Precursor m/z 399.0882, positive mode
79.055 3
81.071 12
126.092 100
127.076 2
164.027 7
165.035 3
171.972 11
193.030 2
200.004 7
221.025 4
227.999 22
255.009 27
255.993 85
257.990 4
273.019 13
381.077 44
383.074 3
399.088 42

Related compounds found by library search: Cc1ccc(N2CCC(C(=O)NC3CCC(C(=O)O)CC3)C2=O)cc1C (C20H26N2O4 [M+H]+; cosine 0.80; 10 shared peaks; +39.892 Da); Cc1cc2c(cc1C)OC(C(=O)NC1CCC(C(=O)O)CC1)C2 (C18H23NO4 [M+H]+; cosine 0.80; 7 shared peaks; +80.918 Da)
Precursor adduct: [M+H]+
Top-ranked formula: C18H20Cl2N2O4
What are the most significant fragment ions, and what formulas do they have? 381.077 C18H19Cl2N2O3+, 255.993 C11H8Cl2NO2+, 255.009 C11H9Cl2N2O+, 227.999 C10H8Cl2NO+, 126.092 C7H12NO+
Identify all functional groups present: carboxylic acid; amide; lactam; benzene ring; aryl chloride
Title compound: 4-[1-(2,5-dichlorophenyl)-2-oxopyrrolidine-3-amido]cyclohexane-1-carboxylic acid
Which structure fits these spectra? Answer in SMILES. O=C(O)C1CCC(NC(=O)C2CCN(c3cc(Cl)ccc3Cl)C2=O)CC1
Which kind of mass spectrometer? Bruker timsTOF Pro 2
Which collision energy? 20/40/60 eV combined
Collision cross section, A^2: 193.9
